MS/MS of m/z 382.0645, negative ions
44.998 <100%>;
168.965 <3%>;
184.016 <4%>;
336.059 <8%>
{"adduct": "[M+HCOO]-", "neutral_mass": "337.0677", "formula": "C16H20BrNO2", "neutral_losses": "CH2O2 (formic acid from the adduct) to 336.059", "groups": "amide; benzene ring; aryl bromide", "smiles": "c1cc(Br)ccc1CC(=O)NC1CCC12CCOCC2", "instrument": "Orbitrap ID-X", "collision_energy": "NCE 20"}
